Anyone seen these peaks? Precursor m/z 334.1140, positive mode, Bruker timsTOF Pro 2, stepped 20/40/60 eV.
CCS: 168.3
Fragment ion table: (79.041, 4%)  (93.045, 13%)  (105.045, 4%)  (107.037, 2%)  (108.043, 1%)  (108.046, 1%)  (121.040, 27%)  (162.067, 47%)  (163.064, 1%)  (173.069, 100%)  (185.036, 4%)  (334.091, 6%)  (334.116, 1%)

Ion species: [M+Na]+. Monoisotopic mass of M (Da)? 311.1245. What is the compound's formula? C15H16F3N3O. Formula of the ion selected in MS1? C15H16F3N3NaO+. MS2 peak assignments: 173.069 C8H10N2NaO+, 121.040 C6H5N2O+, 93.045 C5H5N2+. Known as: N,N-dimethyl-5-({[4-(trifluoromethyl)phenyl]amino}methyl)-1H-pyrrole-2-carboxamide. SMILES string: CN(C)C(=O)c1ccc(CNc2ccc(C(F)(F)F)cc2)[nH]1.
